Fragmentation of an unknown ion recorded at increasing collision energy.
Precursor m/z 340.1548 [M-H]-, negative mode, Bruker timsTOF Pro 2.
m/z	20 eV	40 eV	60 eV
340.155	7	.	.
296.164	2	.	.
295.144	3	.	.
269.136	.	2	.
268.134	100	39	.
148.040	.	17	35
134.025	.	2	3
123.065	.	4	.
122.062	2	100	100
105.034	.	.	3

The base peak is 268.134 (C17H18NO2-) when the collision energy is low and 122.062 (C7H8NO-) when it is high.
Question: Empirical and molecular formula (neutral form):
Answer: C20H23NO4
Question: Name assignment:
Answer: 2-{2-methyl-5-[2-(4-methylphenyl)propanamido]phenoxy}propanoic acid
Question: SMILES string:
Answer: c1cc(C(C)C(=O)Nc2ccc(C)c(OC(C)C(=O)O)c2)ccc1C
